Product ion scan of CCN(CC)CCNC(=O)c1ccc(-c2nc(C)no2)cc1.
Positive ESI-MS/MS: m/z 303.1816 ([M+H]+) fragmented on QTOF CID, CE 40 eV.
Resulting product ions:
187.0507 100 C10H7N2O2+
230.0929 49 C12H12N3O2+
159.0558 30 C9H7N2O+
147.0682 21
174.0554 17
103.0183 13 C7H3O+
146.0242 11
132.0213 5
173.0713 4
83.0241 3 C3H3N2O+
146.0604 3 C9H8NO+
100.1125 3 C6H14N+
90.0342 2 C6H4N+
